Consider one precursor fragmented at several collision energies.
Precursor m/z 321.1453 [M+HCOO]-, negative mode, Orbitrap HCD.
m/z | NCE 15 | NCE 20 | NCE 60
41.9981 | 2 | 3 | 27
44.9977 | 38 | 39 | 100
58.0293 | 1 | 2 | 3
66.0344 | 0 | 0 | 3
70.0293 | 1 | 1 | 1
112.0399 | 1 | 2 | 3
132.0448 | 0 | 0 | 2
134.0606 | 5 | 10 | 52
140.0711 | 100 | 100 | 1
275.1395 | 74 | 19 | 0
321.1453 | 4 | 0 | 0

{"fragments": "275.1395 C15H19N2O3-; 140.0711 C7H10NO2-; 134.0606 C8H8NO-; 41.9981 CNO-", "formula": "C15H20N2O3", "smiles": "c1ccc(NC(=O)NCCC2(O)CCC2)c2c1OCC2"}
